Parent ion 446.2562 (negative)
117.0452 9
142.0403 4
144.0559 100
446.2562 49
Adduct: [M-H]-
Formula: C26H33N5O2
Precursor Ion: C26H32N5O2-
Smiles: CCOC(=O)c1nc(NCCCN2CCN(c3cc(C)ccc3C)CC2)c2ccccc2n1
Name: ethyl 4-({3-[4-(2,5-dimethylphenyl)piperazin-1-yl]propyl}amino)quinazoline-2-carboxylate
Instrument: Orbitrap ID-X
Collision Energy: NCE 20/60 merged
